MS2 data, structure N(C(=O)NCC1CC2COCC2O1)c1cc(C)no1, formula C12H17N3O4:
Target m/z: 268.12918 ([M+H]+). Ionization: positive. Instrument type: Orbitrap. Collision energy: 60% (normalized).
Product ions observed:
Tall (> 30 %):
54.03361 [C3H4N+],56.04925 [C3H6N+],82.02838 [C4H4NO+],99.05493 [C4H7N2O+]
Medium (5–30 %):
42.03370 [C2H4N+],44.04932 [C2H6N+],57.04450 [C2H5N2+],58.02850 [C2H4NO+],69.03316 [C4H5O+],79.05386 [C6H7+],81.06953 [C6H9+],83.04880 [C5H7O+]
Short (≤ 5 %):
41.02590 [C2H3N+],43.01770 [C2H3O+],81.03320 [C5H5O+],125.03427 [C5H5N2O2+]
